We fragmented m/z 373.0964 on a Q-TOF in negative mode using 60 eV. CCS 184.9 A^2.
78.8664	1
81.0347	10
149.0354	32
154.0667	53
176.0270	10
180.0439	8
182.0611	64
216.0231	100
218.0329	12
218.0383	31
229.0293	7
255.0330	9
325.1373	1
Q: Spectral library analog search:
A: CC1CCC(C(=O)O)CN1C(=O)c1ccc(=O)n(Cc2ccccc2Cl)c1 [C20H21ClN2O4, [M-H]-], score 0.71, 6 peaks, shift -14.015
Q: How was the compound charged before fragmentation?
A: [M-H]-
Q: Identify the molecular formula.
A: C19H19ClN2O4
Q: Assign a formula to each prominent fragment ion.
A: 218.0383 C12H9ClNO-, 216.0231 C12H7ClNO-, 182.0611 C12H8NO-, 154.0667 C11H8N-, 149.0354 C7H5N2O2-
Q: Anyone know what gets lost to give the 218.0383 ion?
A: C7H9NO3
Q: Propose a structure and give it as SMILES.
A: CC1(C(=O)O)CCN(C(=O)c2ccc(=O)n(Cc3ccccc3Cl)c2)C1
Q: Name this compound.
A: 1-{1-[(2-chlorophenyl)methyl]-6-oxo-1,6-dihydropyridine-3-carbonyl}-3-methylpyrrolidine-3-carboxylic acid
